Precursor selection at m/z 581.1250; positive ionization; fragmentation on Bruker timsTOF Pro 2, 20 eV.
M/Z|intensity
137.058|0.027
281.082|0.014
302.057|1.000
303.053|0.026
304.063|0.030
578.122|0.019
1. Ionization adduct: [2M+Na]+
2. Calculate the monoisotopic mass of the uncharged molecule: 279.0678
3. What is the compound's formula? C12H13N3O3S
4. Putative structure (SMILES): COc1ccc(CNC(=O)Nc2nccs2)cc1O
